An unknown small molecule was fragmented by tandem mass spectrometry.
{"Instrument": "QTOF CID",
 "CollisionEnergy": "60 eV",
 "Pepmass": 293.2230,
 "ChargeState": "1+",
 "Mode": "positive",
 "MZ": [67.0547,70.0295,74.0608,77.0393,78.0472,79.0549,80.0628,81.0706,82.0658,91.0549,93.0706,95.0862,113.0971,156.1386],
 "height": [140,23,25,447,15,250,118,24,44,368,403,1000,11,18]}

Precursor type [M+H]+; M(neutral) = 293.2230 - 1.0073 = 292.2157 Da.
Accurate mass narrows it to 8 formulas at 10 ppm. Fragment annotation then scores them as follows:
C10H28N8S -0.1 ppm, 47%
C14H29FN2O3 -1.7 ppm, 53%
C17H28N2O2 +2.2 ppm, 100%
C10H25FN8O +7.5 ppm, 100%
C14H32N2O2S -9.3 ppm, 2%
Tied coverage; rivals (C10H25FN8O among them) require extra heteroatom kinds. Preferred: C17H28N2O2, +2.2 ppm, RDBE 5.
Explaining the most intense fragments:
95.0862 C7H11+, loss of C10H18N2O2
93.0706 C7H9+, loss of C10H20N2O2
91.0549 C7H7+, loss of C10H22N2O2
79.0549 C6H7+, loss of C11H22N2O2
77.0393 C6H5+, loss of C11H24N2O2
Structure: O=C(NC(C1CC1)C1CC1)N1CCOC2(CCCCC2)C1 (C17H28N2O2).
